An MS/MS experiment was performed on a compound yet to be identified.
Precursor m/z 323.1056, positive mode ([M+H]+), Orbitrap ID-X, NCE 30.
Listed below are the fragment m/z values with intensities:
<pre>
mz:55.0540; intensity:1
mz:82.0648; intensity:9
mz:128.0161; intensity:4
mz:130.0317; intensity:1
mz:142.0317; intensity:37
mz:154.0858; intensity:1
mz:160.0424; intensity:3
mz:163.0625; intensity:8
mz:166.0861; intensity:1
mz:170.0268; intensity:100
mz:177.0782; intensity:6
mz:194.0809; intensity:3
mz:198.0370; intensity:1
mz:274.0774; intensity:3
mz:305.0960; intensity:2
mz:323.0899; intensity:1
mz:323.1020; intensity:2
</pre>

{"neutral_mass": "322.0987", "precursor_ion": "C15H19N2O4S+", "fragments": "177.0782 C10H11NO2+; 170.0268 C7H8NO2S+; 163.0625 C9H9NO2+; 142.0317 C6H8NOS+; 128.0161 C5H6NOS+", "formula": "C15H18N2O4S", "rdbe": "8", "groups": "amide, methoxy, thioether, benzene ring", "smiles": "COc1ccc(NC(=O)CSc2nc(C)c(C)o2)cc1OC"}
